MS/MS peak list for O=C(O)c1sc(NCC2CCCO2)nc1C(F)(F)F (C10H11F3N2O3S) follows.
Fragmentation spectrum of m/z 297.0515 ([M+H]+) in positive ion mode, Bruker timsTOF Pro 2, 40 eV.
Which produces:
- S [above 30% of base peak]: 184.982 [C6H2FN2O2S+] 172.982 [C5H2FN2O2S+] 224.995 [C6H4F3N2O2S+] 156.987 144.987 212.995 [C5H4F3N2O2S+]
- M [5-30%]: 85.065 [C5H9O+] 128.992 251.011 [C8H6F3N2O2S+] 116.992 101.981 183.003 160.998 [C5H3F2N2S+] 210.997 [C8H4FN2O2S+] 135.002 119.062
